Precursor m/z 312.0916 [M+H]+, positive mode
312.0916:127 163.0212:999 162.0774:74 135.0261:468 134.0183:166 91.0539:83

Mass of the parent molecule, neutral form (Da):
311.0841
Formulas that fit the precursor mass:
C16H19Cl2NO (-0.1 ppm), C15H13N5OS (+0.8 ppm), C9H18ClF4N3S (-0.9 ppm), C11H16ClF2N3O3 (-1.6 ppm), C20H10FN3 (-5.0 ppm); 27 CHNOPSFCl formulas within 5 ppm
From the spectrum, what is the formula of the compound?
C15H13N5OS
Label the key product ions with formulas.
163.0212 C9H7OS+, 135.0261 C8H7S+, 134.0183 C8H6S+
Ring/double-bond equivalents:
12
Connectivity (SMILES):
Cn1ncc2c(NCc3cc(-c4ccoc4)cs3)ncnc21
MS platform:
Orbitrap ID-X
Energy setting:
stepped or merged NCE 20/30/60
